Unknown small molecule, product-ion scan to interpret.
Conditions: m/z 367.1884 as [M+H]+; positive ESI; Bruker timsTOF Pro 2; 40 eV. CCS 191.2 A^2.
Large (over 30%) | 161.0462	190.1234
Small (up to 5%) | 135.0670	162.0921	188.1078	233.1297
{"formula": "C19H22N6O2", "smiles": "COc1cccc(N2CCCC(NC(=O)Nc3nc4ccccn4n3)C2)c1"}
